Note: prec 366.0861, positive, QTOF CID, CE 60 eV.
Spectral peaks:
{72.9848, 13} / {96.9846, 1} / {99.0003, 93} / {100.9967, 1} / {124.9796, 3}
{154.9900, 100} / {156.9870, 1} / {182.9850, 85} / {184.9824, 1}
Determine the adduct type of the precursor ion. [M+H]+. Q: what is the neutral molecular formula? C16H16ClN3O5. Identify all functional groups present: amide, methoxy, benzene ring, pyrrolidine, aryl chloride. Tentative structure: c12c(Cl)cc(C(=O)N3CC(OC)CC3c3nnc(C)o3)cc1OCO2.
